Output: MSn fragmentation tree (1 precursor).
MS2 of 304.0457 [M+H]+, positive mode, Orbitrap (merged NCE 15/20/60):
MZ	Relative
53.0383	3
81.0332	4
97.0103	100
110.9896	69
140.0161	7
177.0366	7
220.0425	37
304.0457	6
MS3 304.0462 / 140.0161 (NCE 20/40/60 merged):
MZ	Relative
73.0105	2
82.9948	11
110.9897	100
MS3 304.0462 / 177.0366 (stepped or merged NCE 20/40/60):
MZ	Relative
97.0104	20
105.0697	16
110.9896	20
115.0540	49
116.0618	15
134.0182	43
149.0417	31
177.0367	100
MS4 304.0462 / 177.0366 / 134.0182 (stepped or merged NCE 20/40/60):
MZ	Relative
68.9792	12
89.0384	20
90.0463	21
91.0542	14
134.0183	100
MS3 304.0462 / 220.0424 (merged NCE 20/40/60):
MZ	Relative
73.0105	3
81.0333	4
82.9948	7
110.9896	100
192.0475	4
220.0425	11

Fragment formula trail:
C15H14NO2S2+, minus C9H8OS gives C6H6NOS+
C15H14NO2S2+, minus C5H5NOS gives C10H9OS+, minus C2H3O gives C8H6S+
C15H14NO2S2+, minus C4H4S gives C11H10NO2S+
Which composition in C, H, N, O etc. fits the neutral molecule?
C15H13NO2S2
SMILES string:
c1sccc1C(=O)N(Cc1ccoc1)Cc1cccs1
